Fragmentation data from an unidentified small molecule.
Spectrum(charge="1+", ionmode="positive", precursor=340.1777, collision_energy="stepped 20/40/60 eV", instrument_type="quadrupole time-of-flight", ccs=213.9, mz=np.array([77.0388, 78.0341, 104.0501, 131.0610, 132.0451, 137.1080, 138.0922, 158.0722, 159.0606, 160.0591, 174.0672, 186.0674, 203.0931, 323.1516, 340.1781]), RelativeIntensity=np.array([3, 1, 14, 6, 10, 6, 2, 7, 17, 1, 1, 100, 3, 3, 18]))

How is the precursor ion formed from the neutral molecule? [M+H]+
Exact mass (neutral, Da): 339.1695
Precursor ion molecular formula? C18H22N5O2+
Seeing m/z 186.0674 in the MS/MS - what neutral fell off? C8H14N2O
What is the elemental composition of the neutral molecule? C18H21N5O2
double_bond_equivalents: 11
Structural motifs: amide; lactam; benzene ring
Best-matching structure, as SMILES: C1(=O)CCC(NC(=O)c2ccc(-n3cncn3)cc2C)C(C2CC2)N1
Identified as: N-[(2S,3R)-2-cyclopropyl-6-oxopiperidin-3-yl]-2-methyl-4-(1H-1,2,4-triazol-1-yl)benzamide
